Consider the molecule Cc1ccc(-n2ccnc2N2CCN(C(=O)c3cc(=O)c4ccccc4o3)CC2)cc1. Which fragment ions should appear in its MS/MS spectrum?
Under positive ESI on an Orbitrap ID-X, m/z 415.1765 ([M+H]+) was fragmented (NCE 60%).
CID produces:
mz:89.0382; rel:33; annotation:C7H5+
mz:117.0568; rel:100
mz:132.0804; rel:53
mz:186.1022; rel:52; annotation:C11H12N3+
mz:198.1022; rel:22; annotation:C12H12N3+
mz:200.1179; rel:83; annotation:C12H14N3+
mz:225.0782; rel:23
mz:277.1448; rel:20
